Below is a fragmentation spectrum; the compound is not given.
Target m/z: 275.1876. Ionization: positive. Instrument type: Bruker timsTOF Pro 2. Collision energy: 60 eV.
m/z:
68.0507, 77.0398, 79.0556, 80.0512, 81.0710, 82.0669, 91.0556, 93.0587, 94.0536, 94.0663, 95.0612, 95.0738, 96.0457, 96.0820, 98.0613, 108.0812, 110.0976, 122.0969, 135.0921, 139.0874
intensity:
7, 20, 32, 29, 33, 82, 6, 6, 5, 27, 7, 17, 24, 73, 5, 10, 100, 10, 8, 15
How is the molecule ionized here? [M+H]+
Calculate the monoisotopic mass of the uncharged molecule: 274.1794
Identify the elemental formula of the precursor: C15H23N4O+
For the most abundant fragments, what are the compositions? 110.0976 C7H12N+, 96.0820 C6H10N+, 82.0669 C5H8N+
Any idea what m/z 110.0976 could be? C7H12N+
If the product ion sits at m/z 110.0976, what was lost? C8H11N3O
Which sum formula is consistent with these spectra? C15H22N4O
Number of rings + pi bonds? 7
Groups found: tertiary amine; piperidine; pyrazole
Suggested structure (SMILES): Cc1cnn(CC2CCCCN2Cc2cc(C)on2)c1
Proposed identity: 1-[(5-methyl-1,2-oxazol-3-yl)methyl]-2-[(4-methyl-1H-pyrazol-1-yl)methyl]piperidine
